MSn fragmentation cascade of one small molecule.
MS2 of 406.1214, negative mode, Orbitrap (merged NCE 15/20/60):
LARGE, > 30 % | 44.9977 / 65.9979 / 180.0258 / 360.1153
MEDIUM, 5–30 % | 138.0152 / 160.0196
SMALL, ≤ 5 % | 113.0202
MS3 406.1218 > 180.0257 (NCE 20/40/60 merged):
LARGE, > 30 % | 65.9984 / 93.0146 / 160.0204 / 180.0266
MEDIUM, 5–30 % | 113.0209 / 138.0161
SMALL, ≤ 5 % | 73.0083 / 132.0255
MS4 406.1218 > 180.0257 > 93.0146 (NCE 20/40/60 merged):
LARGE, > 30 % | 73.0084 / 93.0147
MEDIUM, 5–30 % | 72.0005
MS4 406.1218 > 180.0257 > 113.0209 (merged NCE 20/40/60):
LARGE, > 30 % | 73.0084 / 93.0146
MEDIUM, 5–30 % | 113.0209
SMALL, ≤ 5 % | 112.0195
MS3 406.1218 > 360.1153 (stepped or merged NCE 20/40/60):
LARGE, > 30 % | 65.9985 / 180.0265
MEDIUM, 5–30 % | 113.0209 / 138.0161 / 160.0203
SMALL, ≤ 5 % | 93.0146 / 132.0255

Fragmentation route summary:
C19H18F2N3O5- -(CH2O2)-> C18H16F2N3O3-
Adduct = [M+HCOO]-
Formula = C18H17F2N3O3
Smiles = Cc1noc(C)c1CCC(=O)NCc1cc(-c2ccc(F)cc2F)on1
